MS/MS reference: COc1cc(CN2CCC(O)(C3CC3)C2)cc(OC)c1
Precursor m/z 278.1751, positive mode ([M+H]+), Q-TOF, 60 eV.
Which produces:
big peaks [30-100%]: 77.039 [C6H5+],78.047 [C6H6+],91.055 [C7H7+]. mid-size peaks [5-30%]: 79.054 [C6H7+],106.041 [C7H6O+],108.058 [C7H8O+],121.065 [C8H9O+],151.076 [C9H11O2+].
